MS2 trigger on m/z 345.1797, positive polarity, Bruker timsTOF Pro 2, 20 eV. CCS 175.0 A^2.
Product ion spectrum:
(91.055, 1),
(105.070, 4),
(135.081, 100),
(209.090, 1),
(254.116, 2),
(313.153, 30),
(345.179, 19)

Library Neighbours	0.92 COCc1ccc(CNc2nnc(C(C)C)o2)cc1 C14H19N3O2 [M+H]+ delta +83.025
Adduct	[M+H]+
Candidate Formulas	C12H21FN8O3 (+1.0 ppm), C12H29FN4O2S2 (+2.4 ppm), C17H23F3N2O2 (+3.7 ppm), C10H26FN6O4P (-3.8 ppm), C12H26F2N4O3S (+8.9 ppm); 47 CHNOPSFCl formulas within 10 ppm
Formula	C17H23F3N2O2
Fragments	313.153 C16H20F3N2O+; 135.081 C9H11O+; 105.070 C8H9+
Smiles	FC(F)(F)C1CCC(NC(C)=O)CN1Cc1ccc(COC)cc1
